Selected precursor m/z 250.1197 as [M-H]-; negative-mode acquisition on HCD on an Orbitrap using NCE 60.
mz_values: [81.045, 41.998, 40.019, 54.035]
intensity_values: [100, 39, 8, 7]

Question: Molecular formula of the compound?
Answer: C12H17N3O3
Question: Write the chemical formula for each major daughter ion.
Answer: 81.045 C4H5N2-, 41.998 CNO-, 40.019 C2H2N-
Question: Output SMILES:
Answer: Cn1cnc(C(=O)N2CCCC(C)(C(=O)O)C2)c1
